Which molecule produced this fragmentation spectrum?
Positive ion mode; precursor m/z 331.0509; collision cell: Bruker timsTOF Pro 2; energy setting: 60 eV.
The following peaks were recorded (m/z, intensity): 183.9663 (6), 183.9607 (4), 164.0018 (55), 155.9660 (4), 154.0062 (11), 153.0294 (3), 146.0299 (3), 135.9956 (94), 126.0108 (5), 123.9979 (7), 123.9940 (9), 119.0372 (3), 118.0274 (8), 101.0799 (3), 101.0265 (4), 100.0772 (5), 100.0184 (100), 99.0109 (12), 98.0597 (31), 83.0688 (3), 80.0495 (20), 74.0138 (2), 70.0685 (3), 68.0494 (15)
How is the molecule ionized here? [M+H]+. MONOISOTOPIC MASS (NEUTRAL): 330.0441. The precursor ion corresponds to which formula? C13H16ClN2O4S+. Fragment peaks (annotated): 135.9956 C7H3ClN+, 100.0184 C7H2N+, 98.0597 C5H8NO+, 80.0495 C5H6N+, 68.0494 C4H6N+. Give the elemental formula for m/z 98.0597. C5H8NO+. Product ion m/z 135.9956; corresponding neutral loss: C6H13NO4S. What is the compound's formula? C13H15ClN2O4S. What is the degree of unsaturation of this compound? 7. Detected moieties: alcohol; methoxy; nitrile; sulfonamide; benzene ring; pyrrolidine; aryl chloride. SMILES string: C1(OC)CC(CO)N(S(=O)(=O)c2ccc(C#N)cc2Cl)C1.
